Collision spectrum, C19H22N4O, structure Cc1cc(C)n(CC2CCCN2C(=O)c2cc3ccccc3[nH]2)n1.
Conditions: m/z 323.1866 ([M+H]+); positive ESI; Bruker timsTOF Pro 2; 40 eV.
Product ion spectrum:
84.0808 56
89.0386 3
116.0497 7
130.0655 3
144.0450 81
180.1502 5
206.1288 3
227.1186 100
CCS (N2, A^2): 181.1
